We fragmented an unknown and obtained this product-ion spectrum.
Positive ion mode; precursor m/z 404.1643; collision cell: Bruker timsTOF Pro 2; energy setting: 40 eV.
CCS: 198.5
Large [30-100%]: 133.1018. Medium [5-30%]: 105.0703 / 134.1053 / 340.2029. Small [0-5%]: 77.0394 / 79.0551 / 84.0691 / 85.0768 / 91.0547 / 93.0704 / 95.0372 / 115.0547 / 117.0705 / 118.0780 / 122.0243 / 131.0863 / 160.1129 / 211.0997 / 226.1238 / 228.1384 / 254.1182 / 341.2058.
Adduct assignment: [M+H]+. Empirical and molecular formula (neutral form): C20H25N3O4S. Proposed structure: Cc1cc(C)c(C)c(S(=O)(=O)N2CCN(C(=O)c3cc[nH]c(=O)c3)CC2)c1C.
